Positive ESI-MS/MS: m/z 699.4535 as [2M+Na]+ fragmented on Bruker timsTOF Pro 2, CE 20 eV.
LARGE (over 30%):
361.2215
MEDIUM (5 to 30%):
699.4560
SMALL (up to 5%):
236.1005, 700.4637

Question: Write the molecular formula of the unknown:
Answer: C17H30N4O3
Question: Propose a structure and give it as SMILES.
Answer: CC(C)NC(=O)CN(C)CC(=O)NC(=O)NCCC1=CCCCC1
